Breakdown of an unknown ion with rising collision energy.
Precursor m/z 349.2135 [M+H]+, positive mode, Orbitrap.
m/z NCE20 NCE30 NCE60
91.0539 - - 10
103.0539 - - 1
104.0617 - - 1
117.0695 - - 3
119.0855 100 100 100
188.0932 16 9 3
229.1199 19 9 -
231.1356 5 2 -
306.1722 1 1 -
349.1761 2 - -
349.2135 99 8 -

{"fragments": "229.1199 C11H13N6+; 188.0932 C9H10N5+; 119.0855 C9H11+", "formula": "C20H24N6", "smiles": "Cc1ccc(C)c(CN2CCN(c3ccc(-n4cccn4)nn3)CC2)c1"}
